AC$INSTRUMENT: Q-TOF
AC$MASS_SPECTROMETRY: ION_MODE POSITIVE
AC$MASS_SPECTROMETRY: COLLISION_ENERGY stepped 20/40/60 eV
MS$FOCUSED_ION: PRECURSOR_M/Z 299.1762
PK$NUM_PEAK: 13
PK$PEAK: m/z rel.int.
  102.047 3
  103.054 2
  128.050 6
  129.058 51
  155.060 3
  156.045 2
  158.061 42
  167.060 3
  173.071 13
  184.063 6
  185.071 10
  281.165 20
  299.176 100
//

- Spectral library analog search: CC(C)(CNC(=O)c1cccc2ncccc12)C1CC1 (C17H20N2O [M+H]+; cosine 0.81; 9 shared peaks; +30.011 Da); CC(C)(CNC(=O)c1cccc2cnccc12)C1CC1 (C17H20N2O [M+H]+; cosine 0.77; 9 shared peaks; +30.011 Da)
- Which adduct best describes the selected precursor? [M+H]+
- Formula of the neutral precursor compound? C18H22N2O2
- Double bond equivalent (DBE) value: 9
- Deduced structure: O=C(NCC1(O)CCCCCC1)c1cccc2ncccc12
